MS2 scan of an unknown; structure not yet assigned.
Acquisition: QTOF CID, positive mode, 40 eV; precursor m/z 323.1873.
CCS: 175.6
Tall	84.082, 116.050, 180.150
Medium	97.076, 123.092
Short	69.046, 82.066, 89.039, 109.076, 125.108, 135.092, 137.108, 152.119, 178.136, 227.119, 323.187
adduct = [M+H]+
formula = C19H22N4O
smiles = CCn1cc(C2CCN(C(=O)Cc3ccc(C#N)cc3)CC2)cn1
